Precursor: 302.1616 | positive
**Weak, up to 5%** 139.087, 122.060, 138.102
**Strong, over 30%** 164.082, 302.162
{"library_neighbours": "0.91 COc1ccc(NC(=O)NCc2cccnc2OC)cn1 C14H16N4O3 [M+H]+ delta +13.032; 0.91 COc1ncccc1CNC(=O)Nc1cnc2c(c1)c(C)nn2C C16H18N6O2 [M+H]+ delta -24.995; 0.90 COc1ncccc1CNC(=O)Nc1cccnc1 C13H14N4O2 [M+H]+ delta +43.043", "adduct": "[M+H]+", "candidate_formulas": "C15H19N5O2 (+1.5 ppm), C11H24FNO7 (+2.1 ppm), C15H27NOS2 (+3.0 ppm), C10H19F4N5O (+5.8 ppm), C11H25ClFN3O3 (-8.4 ppm); 23 CHNOPSFCl formulas within 10 ppm", "formula": "C15H19N5O2", "fragments": "164.082 C8H10N3O+", "smiles": "COc1ncccc1CNC(=O)Nc1ccc(N(C)C)nc1", "instrument": "Bruker timsTOF Pro 2", "collision_energy": "20 eV", "ccs": "178.0"}
